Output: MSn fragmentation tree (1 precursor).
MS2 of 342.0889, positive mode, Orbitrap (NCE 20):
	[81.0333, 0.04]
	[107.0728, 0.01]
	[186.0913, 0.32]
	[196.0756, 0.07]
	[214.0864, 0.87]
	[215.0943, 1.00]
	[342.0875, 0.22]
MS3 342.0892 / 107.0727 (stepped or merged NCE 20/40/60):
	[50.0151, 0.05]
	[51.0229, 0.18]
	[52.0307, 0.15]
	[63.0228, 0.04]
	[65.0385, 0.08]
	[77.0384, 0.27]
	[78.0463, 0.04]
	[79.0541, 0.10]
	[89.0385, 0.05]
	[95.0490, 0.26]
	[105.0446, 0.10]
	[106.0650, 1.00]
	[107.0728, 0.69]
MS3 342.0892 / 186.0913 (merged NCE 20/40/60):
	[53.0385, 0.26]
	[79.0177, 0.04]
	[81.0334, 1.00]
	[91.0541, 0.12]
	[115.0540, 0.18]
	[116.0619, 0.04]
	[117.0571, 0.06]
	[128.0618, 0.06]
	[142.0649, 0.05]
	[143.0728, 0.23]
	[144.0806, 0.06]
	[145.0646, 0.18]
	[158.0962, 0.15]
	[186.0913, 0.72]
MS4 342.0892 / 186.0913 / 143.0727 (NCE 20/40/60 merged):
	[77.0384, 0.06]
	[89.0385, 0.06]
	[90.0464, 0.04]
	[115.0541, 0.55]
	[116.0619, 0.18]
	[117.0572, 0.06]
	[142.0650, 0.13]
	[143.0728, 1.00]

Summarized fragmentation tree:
C19H17ClNO3+, minus C12H8ClO3 gives C7H9N+
C19H17ClNO3+, minus C7H5ClO2 gives C12H12NO+, minus C2H3O gives C10H9N+
Precursor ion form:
[M+H]+
Deduce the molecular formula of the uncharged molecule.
C19H16ClNO3
Please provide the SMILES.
CN(C(=O)c1ccc(COc2ccccc2Cl)o1)c1ccccc1
